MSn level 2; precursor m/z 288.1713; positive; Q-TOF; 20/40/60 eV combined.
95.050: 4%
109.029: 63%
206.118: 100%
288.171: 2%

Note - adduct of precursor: [M+H]+. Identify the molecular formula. C16H21N3O2. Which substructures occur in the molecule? amide; piperidine; furan; pyrazole. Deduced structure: c1(C)ccc(C(=O)N2CCCCC2Cn2cc(C)cn2)o1. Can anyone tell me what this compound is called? 2-[(4-methyl-1H-pyrazol-1-yl)methyl]-1-(5-methylfuran-2-carbonyl)piperidine.
